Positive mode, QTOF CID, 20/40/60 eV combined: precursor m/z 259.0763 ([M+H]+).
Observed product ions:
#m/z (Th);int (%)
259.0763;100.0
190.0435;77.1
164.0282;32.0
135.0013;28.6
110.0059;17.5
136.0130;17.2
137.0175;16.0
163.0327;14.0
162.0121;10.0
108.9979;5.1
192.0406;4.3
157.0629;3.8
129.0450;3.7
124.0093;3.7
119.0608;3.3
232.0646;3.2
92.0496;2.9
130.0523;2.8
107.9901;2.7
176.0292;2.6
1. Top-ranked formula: C11H10N6S
2. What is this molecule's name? 1-(1-{thieno[2,3-d]pyrimidin-4-yl}azetidin-3-yl)-1H-1,2,4-triazole
3. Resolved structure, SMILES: c1nc(N2CC(n3cncn3)C2)c2ccsc2n1
